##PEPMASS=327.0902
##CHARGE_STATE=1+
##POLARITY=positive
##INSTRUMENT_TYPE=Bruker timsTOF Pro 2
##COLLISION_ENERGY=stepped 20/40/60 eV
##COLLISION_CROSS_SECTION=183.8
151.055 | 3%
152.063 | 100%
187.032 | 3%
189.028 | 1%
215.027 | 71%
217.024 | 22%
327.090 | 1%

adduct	[M+H]+
formula	C18H15ClN2O2
precursor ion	C18H16ClN2O2+
fragments	215.027 C13H8ClO+; 187.032 C12H8Cl+; 152.063 C12H8+
smiles	Cc1noc(C)c1NC(=O)c1cc(-c2ccccc2)ccc1Cl
